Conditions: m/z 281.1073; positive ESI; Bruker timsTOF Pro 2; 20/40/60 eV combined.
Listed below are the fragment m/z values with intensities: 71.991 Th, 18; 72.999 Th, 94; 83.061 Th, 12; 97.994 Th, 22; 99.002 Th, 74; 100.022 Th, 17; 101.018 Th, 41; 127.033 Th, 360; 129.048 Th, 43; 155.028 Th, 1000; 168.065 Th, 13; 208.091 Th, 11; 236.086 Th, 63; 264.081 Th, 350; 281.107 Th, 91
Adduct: [M+H]+
Formula: C12H16N4O2S
Groups: amide; pyrrolidine; thiazole
Smiles: CCNc1ncc(C(=O)N2CC3CC2(C(N)=O)C3)s1
